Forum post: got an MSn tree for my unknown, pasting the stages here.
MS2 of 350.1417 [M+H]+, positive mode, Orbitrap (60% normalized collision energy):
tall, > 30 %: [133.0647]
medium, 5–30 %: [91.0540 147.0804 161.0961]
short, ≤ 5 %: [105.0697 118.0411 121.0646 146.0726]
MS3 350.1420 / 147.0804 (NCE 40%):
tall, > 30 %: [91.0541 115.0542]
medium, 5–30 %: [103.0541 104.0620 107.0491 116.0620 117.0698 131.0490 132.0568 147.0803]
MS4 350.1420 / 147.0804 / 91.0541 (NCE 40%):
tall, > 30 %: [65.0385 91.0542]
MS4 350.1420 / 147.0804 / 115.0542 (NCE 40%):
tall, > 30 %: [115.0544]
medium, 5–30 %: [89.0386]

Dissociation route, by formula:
C18H24NO4S+, minus C8H13NO3S gives C10H11O+, minus C3H4O gives C7H7+
C18H24NO4S+, minus C8H13NO3S gives C10H11O+, minus CH4O gives C9H7+
Molecular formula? C18H23NO4S. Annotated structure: COc1ccc(C2(C(=O)N3CC4CCS(=O)(=O)C4C3)CCC2)cc1. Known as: rac-(3aR,6aR)-5-[1-(4-methoxyphenyl)cyclobutanecarbonyl]-hexahydro-2H-1lambda6-thieno[2,3-c]pyrrole-1,1-dione.
